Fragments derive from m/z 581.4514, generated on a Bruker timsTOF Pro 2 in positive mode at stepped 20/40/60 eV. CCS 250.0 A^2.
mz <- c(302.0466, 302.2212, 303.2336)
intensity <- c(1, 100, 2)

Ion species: [2M+Na]+. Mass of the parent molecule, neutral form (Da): 279.2311. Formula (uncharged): C16H29N3O.
